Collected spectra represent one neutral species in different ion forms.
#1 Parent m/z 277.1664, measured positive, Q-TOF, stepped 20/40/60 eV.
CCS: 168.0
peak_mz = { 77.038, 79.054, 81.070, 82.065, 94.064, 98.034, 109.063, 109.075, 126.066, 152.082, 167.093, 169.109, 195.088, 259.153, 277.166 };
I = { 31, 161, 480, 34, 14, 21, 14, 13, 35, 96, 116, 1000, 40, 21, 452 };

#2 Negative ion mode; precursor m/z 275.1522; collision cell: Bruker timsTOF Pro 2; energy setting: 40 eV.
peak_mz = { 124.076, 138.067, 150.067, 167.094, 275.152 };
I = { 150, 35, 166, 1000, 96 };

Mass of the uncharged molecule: 276.1591 from 277.1664 as [M+H]+; 276.1595 from 275.1522 as [M-H]-.
Chemical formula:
C14H20N4O2
Write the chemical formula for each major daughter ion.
from the [M+H]+ precursor, 169.109 C7H13N4O+, 167.093 C7H11N4O+, 152.082 C7H10N3O+, 81.070 C6H9+, 79.054 C6H7+
SMILES:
C1(c2nc(=O)[nH][nH]2)CCN(C(=O)C2CC3CC3C2)CC1
